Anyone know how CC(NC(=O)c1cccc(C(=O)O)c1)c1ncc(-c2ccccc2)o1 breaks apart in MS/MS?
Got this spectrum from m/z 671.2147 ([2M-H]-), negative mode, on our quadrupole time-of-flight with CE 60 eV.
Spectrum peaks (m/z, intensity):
30-100%: m/z 144.0460 [C9H6NO-]
5-30%: m/z 102.0352 [C7H4N-], 291.1135 [C18H15N2O2-], 335.1037 [C19H15N2O4-]
0-5%: m/z 116.0514 [C8H6N-], 185.0721 [C11H9N2O-]
CCS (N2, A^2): 247.1
